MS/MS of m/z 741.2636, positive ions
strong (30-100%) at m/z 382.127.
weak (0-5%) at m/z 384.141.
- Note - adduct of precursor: [2M+Na]+
- What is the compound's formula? C19H21NO6
- Instrument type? Bruker timsTOF Pro 2
- Energy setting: stepped 20/40/60 eV
- CCS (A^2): 244.7
